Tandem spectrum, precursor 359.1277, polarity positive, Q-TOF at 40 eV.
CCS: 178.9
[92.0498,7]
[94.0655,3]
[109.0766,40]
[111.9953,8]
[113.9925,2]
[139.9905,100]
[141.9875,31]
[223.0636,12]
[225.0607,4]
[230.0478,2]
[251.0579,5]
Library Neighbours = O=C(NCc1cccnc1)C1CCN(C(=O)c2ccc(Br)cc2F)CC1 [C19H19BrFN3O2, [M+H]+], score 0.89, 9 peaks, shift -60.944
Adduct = [M+H]+
Formula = C18H19ClN4O2
Precursor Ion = C18H20ClN4O2+
Groups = amide, pyridine, piperidine, aryl chloride
Smiles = C1CCN(C(=O)c2ccncc2Cl)CC1C(=O)Nc1ccc(C)cn1
Name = 1-(3-chloropyridine-4-carbonyl)-N-(5-methylpyridin-2-yl)piperidine-3-carboxamide
